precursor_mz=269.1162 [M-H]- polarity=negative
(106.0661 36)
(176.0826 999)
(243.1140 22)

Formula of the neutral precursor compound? C13H14N6O. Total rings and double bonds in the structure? 10. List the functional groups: nitrile, pyrimidine. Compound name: 1-[3-(4-aminopyrimidin-2-yl)-1,2,4-oxadiazol-5-yl]cyclohexane-1-carbonitrile. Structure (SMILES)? N#CC1(c2nc(-c3nccc(N)n3)no2)CCCCC1. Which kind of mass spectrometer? Bruker timsTOF Pro 2. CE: 20/40/60 eV combined. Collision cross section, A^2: 170.0.
